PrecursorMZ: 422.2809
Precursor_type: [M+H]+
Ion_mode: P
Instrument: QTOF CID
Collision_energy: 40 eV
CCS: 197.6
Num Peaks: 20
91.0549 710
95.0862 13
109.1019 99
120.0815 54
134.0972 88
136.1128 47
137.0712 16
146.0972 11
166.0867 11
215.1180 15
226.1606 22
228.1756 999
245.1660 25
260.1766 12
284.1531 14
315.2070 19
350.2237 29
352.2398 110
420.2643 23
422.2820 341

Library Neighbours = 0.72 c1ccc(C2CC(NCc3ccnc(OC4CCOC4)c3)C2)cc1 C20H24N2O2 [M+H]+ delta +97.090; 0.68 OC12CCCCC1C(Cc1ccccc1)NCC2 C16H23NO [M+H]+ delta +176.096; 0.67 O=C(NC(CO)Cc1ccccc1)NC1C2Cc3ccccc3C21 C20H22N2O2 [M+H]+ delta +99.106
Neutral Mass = 421.2729
Formula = C26H35N3O2
Fragments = 352.2398 C22H30N3O+, 228.1756 C16H22N+, 91.0549 C7H7+
Smiles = c1ccc(CN2CC3CCCCC(NCc4ccnc(OC5CCOC5)c4)C3C2)cc1
Name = 2-benzyl-N-{[2-(oxolan-3-yloxy)pyridin-4-yl]methyl}-decahydrocyclohepta[c]pyrrol-4-amine
